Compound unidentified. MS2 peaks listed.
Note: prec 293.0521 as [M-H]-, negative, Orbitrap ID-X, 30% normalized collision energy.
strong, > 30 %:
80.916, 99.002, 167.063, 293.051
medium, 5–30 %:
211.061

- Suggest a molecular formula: C14H15ClN2OS
- Key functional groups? amide; benzene ring; thiazole; aryl chloride
- Structure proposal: c1cnc(NC(=O)C(c2ccc(Cl)cc2)C(C)C)s1
- What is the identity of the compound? 4-CMTB
